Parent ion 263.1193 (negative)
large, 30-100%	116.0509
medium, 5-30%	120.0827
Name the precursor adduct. [M-H]-
Possible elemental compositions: C9H18ClFN6 (+0.1 ppm), C17H16N2O (+1.2 ppm), C10H13FN8 (+7.0 ppm), C11H18F2N2O3 (-7.5 ppm); 14 CHNOPSFCl formulas within 10 ppm
Neutral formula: C17H16N2O
Major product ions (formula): 120.0827 C8H10N-, 116.0509 C8H6N-
Identity: N-(2,6-dimethylphenyl)-1H-indole-3-carboxamide
Translate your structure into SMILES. c1(C(=O)Nc2c(C)cccc2C)c[nH]c2ccccc12
Instrument: Bruker timsTOF Pro 2
Collision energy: 60 eV
CCS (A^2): 165.7
